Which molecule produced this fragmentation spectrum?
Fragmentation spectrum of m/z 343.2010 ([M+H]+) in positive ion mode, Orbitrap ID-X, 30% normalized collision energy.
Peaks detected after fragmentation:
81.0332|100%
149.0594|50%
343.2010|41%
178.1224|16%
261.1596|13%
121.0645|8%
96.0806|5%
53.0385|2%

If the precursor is [M+H]+, then M = 343.2010 - 1.0073 = 342.1937 Da.
How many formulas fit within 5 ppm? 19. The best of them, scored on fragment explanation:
C15H27ClN6O +0.7 ppm, 74%
C14H27N6O2P +1.2 ppm, 100%
C20H26N2O3 -1.8 ppm, 100%
C13H23FN8O2 +2.7 ppm, 100%
Equal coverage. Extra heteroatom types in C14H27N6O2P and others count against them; C20H26N2O3 stands (-1.8 ppm, RDBE 9).
Peak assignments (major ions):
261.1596 C15H21N2O2+, loss of C5H6O
178.1224 C11H16NO+, loss of C9H11NO2
149.0594 C9H9O2+, loss of C11H18N2O
121.0645 C8H9O+, loss of C12H18N2O2
81.0332 C5H5O+, loss of C15H22N2O2
Annotation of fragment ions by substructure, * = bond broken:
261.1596 *N1CCC(CNC(=O)c2ccccc2OCC)CC1
178.1224 *CC1CCN(Cc2ccco2)CC1
149.0594 *C(=O)c1ccccc1OCC
121.0645 *c1ccccc1OCC
These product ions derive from CCOc1ccccc1C(=O)NCC1CCN(Cc2ccco2)CC1, molecular formula C20H26N2O3.
